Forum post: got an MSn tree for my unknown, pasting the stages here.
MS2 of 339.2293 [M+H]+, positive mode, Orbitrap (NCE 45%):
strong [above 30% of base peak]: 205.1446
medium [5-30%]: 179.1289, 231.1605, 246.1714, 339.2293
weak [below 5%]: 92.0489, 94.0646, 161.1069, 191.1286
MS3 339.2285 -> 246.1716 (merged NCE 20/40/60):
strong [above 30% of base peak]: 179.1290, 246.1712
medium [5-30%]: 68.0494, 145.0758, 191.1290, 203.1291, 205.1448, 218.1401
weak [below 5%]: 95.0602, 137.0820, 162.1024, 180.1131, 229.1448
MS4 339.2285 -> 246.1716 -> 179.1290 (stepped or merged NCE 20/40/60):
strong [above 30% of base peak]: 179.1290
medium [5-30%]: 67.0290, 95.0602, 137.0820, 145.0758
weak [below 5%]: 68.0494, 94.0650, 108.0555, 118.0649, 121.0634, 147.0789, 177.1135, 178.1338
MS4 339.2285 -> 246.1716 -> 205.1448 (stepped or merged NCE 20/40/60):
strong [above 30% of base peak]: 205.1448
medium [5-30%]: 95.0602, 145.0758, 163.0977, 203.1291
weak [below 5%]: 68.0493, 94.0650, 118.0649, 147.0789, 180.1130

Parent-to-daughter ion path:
C19H27N6+ -(C6H7N)-> C13H20N5+ -(C4H5N)-> C9H15N4+
C19H27N6+ -(C6H7N)-> C13H20N5+ -(C2H3N)-> C11H17N4+
1. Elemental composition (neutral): C19H26N6
2. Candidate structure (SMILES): Cc1cc(N2CCCC2)nc(N2CCN(Cc3cccnc3)CC2)n1
